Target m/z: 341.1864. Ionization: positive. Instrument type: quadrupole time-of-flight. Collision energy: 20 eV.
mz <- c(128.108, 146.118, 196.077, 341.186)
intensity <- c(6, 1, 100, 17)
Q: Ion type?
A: [M+H]+
Q: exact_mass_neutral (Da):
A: 340.1787
Q: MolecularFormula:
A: C20H24N2O3
Q: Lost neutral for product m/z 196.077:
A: C7H15NO2
Q: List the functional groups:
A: amide; alcohol; aniline nitrogen; benzene ring
Q: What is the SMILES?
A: O=C(NCC1(CCO)CCOC1)c1ccccc1Nc1ccccc1
